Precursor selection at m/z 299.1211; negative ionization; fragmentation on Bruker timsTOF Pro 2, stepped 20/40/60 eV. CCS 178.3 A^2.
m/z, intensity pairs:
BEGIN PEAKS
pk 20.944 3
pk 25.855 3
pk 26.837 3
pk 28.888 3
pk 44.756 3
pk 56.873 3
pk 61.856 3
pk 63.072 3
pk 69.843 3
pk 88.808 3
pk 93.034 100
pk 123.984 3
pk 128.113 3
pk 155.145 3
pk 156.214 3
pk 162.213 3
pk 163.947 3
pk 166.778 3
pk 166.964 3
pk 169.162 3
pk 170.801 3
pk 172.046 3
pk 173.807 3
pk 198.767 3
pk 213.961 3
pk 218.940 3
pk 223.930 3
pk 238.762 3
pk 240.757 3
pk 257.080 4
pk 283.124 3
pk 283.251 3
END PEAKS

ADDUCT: [M-H]-
FORMULA: C14H18F2N2O3
SMILES: O=C(NCCOc1ccccc1)N1CC(F)(F)CC1CO
